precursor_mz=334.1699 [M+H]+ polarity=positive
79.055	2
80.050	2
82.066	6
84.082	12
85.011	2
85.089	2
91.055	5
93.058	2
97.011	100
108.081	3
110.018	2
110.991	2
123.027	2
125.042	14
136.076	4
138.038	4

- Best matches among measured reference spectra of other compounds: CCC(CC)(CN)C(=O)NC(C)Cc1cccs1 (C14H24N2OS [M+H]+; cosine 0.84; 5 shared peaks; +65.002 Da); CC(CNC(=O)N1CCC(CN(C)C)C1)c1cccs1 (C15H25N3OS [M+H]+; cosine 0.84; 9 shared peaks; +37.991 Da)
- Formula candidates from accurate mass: C16H23N5OS (+0.9 ppm), C12H26ClF2N3O3 (-1.4 ppm), C14H25FN3O3P (+2.6 ppm), C11H18F3N9 (-3.3 ppm), C18H24ClN3O (+5.5 ppm); 32 CHNOPSFCl formulas within 10 ppm
- Neutral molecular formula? C16H23N5OS
- Composition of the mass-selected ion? C16H24N5OS+
- Can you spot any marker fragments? 84.082 = tetrahydropyridinium (piperidine type)
- SMILES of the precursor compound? CCC(NC(=O)c1nnn(C2CCNCC2)c1C)c1cccs1
- MS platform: Bruker timsTOF Pro 2
- Which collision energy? 60 eV
- CCS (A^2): 194.2
